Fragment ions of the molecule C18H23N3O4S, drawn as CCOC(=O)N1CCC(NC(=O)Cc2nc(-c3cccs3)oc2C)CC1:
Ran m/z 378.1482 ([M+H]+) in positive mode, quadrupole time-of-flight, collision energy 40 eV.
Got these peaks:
strong (>30%): 84.081 [C5H10N+] 128.071 [C6H10NO2+] 178.033 [C9H8NOS+] 205.044 [C10H9N2OS+] 206.030
medium (5-30%): 110.006 110.990 112.113 [C7H14N+] 127.087 [C6H11N2O+] 156.103 [C8H14NO2+]
weak (<5%): 180.048 [C9H10NOS+] 223.054
